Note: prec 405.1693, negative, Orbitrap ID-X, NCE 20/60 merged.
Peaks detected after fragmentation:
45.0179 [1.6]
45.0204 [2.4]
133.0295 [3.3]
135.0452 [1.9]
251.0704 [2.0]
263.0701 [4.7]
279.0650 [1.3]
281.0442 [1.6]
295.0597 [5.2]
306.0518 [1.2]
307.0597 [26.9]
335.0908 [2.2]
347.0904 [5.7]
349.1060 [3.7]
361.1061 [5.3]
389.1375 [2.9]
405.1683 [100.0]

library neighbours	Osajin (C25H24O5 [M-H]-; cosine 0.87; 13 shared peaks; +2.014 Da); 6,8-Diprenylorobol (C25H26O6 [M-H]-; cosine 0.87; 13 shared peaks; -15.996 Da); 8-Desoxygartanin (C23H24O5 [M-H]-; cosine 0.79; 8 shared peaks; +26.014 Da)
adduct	[M-H]-
formula	C25H26O5
neutral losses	C4H8 (butene) to 349.1060
smiles	CC(C)=CCc1c(O)c(CC=C(C)C)c2occ(-c3ccc(O)cc3)c(=O)c2c1O
name	6,8-diprenylgenistein
reported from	Millettia pachycarpa, Glycyrrhiza uralensis, Glycyrrhiza inflata and 7 more
